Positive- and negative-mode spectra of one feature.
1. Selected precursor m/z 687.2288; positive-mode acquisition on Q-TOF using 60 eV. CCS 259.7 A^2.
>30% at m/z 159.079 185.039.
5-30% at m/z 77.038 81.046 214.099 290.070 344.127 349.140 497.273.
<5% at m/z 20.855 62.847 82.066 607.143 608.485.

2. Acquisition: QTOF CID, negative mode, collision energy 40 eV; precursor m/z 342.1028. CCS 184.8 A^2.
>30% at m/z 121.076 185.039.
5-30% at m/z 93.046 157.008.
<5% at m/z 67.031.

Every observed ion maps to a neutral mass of 343.1108 from 687.2288 as [2M+H]+; 343.1101 from 342.1028 as [M-H]-.
Suggest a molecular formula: C16H17N5O2S
Fragment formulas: from the [2M+H]+ precursor, 81.046 C4H5N2+; 77.038 C6H5+
Deduced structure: O=S(=O)(Nc1cc(-c2ccccc2)n[nH]1)c1cnn(C2CCC2)c1
What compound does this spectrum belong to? 1-cyclobutyl-N-(3-phenyl-1H-pyrazol-5-yl)-1H-pyrazole-4-sulfonamide
